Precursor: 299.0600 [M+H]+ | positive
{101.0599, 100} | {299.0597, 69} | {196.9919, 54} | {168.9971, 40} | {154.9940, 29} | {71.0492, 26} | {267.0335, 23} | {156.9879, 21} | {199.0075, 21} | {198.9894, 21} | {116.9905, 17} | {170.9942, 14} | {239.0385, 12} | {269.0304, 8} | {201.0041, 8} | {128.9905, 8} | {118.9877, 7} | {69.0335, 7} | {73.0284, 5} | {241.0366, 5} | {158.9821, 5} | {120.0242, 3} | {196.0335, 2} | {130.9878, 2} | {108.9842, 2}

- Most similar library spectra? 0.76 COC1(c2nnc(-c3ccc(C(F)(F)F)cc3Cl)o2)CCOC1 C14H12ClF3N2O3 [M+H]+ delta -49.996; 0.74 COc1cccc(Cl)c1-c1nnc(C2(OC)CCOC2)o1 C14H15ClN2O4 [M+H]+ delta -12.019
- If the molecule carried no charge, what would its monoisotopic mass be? 298.0520
- Possible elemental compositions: C13H12ClFN2O3 (+2.3 ppm), C12H17Cl2FO3 (-3.9 ppm), C8H10ClF3N6O (-9.9 ppm), C10H6N10S (+9.9 ppm); 62 CHNOPSFCl formulas within 10 ppm
- What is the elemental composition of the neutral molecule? C13H12ClFN2O3
- Formula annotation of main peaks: 267.0335 C12H9ClFN2O2+, 239.0385 C11H9ClFN2O+, 199.0075 C8H5ClFN2O+, 196.9919 C8H3ClFN2O+, 168.9971 C7H3ClFN2+, 128.9905 C6H3ClF+, 101.0599 C5H9O2+, 71.0492 C4H7O+
- Predicted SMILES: COC1(c2nnc(-c3ccc(F)cc3Cl)o2)CCOC1
- MS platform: Bruker timsTOF Pro 2
- Which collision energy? stepped 20/40/60 eV
- Collision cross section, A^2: 161.9
